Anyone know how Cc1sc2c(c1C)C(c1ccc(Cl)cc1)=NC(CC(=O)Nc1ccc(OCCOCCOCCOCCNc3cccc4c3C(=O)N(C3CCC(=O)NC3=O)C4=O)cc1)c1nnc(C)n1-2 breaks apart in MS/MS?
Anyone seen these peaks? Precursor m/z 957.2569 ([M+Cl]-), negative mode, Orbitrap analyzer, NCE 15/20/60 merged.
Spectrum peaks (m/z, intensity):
107.036:22 134.024:75 135.027:26 175.033:25 187.051:27 285.023:22 339.048:25 353.059:24 355.077:49 565.193:100 921.275:96
